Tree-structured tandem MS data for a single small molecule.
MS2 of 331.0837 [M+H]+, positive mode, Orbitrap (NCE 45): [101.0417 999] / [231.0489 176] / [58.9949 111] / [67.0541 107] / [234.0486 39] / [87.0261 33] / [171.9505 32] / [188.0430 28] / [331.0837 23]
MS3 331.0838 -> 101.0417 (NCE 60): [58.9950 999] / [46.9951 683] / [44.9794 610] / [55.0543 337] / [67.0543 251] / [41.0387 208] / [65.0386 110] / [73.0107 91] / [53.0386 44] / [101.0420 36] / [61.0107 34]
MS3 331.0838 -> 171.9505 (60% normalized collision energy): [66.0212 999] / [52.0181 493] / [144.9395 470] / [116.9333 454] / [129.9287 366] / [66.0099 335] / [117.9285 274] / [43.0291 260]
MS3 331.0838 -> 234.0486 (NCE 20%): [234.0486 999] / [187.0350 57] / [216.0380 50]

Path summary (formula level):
C13H14F3N4OS+ -(C8H5F3N4O)-> C5H9S+
1. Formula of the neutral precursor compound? C13H13F3N4OS
2. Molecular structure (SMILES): O=C(NC1CCCSC1)c1nc(C(F)(F)F)n2ccncc12
